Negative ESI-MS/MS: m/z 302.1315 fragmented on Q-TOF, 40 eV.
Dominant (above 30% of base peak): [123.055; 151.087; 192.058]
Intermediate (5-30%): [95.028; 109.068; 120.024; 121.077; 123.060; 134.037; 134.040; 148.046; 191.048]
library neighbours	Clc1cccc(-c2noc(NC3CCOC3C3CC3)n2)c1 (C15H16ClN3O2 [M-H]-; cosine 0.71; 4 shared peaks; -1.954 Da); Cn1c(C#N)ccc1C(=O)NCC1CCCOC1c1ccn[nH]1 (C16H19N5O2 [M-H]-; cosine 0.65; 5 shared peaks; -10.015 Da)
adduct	[M-H]-
candidate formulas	C7H20F2N7O2P (+1.2 ppm), C16H18FN3O2 (+1.6 ppm), C15H23ClFNO2 (-4.5 ppm), C9H23F2N5S2 (+8.2 ppm), C12H24ClF2NO3 (-8.3 ppm); 28 CHNOPSFCl formulas within 10 ppm
formula	C16H18FN3O2
fragments	192.058 C9H7FN3O-, 123.055 C6H7N2O-, 95.028 C6H4F-
groups	benzene ring; aryl fluoride
smiles	C1(C2OCCC2Nc2nc(Cc3ccc(F)cc3)no2)CC1
name	N-(2-cyclopropyloxolan-3-yl)-3-[(4-fluorophenyl)methyl]-1,2,4-oxadiazol-5-amine
